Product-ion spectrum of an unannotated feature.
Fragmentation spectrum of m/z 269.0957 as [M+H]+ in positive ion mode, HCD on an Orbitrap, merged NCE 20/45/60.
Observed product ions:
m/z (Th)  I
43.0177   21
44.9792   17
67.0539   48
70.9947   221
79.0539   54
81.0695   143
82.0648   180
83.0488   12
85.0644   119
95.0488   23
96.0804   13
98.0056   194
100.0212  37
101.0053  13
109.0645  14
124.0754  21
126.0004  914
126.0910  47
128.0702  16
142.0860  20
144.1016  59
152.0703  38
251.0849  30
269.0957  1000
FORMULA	C12H16N2O3S
SMILES	Cc1ncsc1C(=O)N1CCC(CC(=O)O)CC1
